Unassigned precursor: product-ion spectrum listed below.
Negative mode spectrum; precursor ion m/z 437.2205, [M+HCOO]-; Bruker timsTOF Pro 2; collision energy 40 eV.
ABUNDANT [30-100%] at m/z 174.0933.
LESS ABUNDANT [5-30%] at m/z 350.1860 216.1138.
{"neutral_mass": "392.2212", "fragments": "350.1860 C21H24N3O2-, 216.1138 C12H14N3O-, 174.0933 C11H12NO-", "formula": "C23H28N4O2", "rdbe": "12", "groups": "amide, lactam, aniline nitrogen, benzene ring, pyridine, piperidine", "smiles": "O=C(Cc1ccc(N2CCCC2=O)cc1)NCc1ccnc(N2CCCCC2)c1"}
